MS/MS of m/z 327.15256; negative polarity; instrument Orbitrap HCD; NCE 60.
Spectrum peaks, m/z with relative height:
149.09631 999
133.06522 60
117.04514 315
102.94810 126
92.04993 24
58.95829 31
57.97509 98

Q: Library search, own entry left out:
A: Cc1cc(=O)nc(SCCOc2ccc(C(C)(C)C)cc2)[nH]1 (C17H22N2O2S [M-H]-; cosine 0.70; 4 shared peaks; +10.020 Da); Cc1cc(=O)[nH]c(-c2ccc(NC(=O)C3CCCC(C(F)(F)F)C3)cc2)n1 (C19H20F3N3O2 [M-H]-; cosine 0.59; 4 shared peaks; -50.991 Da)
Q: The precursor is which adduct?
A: [M-H]-
Q: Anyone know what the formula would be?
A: C19H24N2OS
Q: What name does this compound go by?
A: 1-[2-(4-tert-butylphenoxy)ethyl]-3-phenylthiourea
Q: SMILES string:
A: CC(C)(C)c1ccc(OCCNC(=S)Nc2ccccc2)cc1
